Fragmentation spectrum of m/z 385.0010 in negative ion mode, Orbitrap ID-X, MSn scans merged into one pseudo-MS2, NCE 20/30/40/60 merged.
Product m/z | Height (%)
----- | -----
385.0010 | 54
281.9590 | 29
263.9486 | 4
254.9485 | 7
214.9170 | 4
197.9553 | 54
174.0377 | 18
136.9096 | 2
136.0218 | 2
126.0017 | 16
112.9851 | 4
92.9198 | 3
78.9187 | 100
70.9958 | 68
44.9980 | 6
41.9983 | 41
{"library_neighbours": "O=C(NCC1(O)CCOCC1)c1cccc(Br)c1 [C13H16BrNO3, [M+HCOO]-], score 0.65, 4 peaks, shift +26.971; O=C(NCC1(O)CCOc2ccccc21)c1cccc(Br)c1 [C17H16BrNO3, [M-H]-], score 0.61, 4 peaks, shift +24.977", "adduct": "[M-H]-", "formula": "C18H15BrN2OS", "fragments": "197.9553 C7H5BrNO-; 174.0377 C10H8NS-; 78.9187 Br-; 41.9983 CNO-", "diagnostic_ions": "78.9187 = bromide; 41.9983 = cyanate", "smiles": "Cc1nc(-c2ccccc2)sc1CNC(=O)c1cccc(Br)c1"}
